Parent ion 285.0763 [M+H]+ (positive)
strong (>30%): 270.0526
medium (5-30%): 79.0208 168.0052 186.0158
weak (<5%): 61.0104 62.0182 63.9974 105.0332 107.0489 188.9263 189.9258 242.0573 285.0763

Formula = C16H12O5
Class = Phenylpropanoids and polyketides > Flavonoids > O-methylated flavonoids
Np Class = Shikimates and Phenylpropanoids > Flavonoids
Smiles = o1c(-c2ccccc2)cc(=O)c2c(O)c(OC)c(O)cc12
Name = Oroxylin A
Main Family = Lamiaceae
Instrument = Orbitrap ID-X
Collision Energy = NCE 45
